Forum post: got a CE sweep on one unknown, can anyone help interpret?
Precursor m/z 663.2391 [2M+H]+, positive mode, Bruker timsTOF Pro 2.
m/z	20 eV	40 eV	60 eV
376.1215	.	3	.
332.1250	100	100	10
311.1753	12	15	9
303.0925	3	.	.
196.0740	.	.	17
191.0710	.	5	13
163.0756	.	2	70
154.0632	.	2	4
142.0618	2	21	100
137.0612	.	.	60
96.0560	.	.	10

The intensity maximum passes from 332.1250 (C16H18N3O5+) at low energy to 142.0618 (C5H8N3O2+) at high energy.
Q: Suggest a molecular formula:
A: C16H17N3O5
Q: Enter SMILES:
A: COc1ccc2c(c1)OCC(C(=O)Nc1cnn(CC(=O)O)c1)C2
Q: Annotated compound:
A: 2-[4-(7-methoxy-3,4-dihydro-2H-1-benzopyran-3-amido)-1H-pyrazol-1-yl]acetic acid
